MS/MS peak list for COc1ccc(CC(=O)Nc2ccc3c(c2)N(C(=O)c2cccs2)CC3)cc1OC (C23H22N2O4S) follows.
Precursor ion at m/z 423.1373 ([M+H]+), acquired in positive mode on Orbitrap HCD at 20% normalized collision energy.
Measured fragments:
abundant (>30%)	245.0743 [C13H13N2OS+]; 423.1368 [C23H23N2O4S+]
less abundant (5-30%)	151.0752 [C9H11O2+]; 161.0709 [C9H9N2O+]
low abundance (<5%)	110.9900 [C5H3OS+]; 246.0870; 339.1336 [C19H19N2O4+]
